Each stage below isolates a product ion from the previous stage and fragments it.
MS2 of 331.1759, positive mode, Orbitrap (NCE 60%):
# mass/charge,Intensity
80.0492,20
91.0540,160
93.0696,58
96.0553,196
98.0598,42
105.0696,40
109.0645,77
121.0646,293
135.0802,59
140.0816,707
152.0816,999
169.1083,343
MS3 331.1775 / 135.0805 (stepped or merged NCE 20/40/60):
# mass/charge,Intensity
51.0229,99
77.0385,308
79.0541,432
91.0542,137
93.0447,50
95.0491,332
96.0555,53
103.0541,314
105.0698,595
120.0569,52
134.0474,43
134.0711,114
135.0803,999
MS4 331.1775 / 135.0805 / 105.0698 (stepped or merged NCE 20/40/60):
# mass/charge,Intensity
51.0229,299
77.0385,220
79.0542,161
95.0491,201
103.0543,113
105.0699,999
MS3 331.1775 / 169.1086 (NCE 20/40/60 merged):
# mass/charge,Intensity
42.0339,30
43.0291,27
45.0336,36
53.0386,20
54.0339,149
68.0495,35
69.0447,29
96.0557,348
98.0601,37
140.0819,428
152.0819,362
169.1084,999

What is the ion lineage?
C17H23N4O3+, minus C8H12N4O2 gives C9H11O+, minus CH2O gives C8H9+
C17H23N4O3+, minus C10H10O2 gives C7H13N4O+
Adduct: [M+H]+
Formula: C17H22N4O3
Smiles: COc1ccccc1CCC(=O)NCc1nnc2n1CCOCC2
